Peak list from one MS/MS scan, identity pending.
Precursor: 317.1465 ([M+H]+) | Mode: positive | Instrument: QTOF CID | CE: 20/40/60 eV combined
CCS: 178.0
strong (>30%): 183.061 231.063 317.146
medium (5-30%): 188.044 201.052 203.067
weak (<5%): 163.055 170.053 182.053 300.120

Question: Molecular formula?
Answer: C18H18F2N2O
Question: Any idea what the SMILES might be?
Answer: Cc1cc(F)ccc1-c1ccc(C(=O)N2CCC(N)C2)cc1F
Question: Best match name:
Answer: (3R)-1-{2,4'-difluoro-2'-methyl-[1,1'-biphenyl]-4-carbonyl}pyrrolidin-3-amine
